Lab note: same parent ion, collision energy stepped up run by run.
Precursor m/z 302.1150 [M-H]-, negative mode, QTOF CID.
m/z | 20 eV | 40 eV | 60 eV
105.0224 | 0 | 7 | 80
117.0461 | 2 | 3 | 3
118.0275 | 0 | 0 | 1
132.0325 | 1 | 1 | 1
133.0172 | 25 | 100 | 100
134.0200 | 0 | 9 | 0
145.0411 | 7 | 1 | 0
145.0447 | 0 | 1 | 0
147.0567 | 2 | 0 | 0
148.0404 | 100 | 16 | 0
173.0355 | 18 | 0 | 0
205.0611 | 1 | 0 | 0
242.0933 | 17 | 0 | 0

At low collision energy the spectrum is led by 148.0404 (C8H6NO2-); at high energy, 133.0172 (C7H3NO2-) takes over.
Identify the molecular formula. C15H17N3O4
Please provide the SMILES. COc1cc(C#N)ccc1OCC(=O)NC1CC(=O)N(C)C1
Substance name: 2-(4-cyano-2-methoxyphenoxy)-N-(1-methyl-5-oxopyrrolidin-3-yl)acetamide
